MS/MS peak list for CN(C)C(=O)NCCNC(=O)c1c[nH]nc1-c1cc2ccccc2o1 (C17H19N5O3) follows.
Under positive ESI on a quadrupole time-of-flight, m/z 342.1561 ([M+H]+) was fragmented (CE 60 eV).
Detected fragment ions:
strong (>30%): 156.045 184.040 211.051 [C12H7N2O2+]
medium (5-30%): 115.087 [C5H11N2O+] 118.042 [C6H4N3+] 127.055 128.051 168.045 [C11H6NO+] 183.032 183.056 [C11H7N2O+]
weak (<5%): 72.045 [C3H6NO+] 77.039 [C6H5+] 89.039 [C7H5+] 101.039 [C8H5+] 129.034
Ion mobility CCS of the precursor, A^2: 184.4
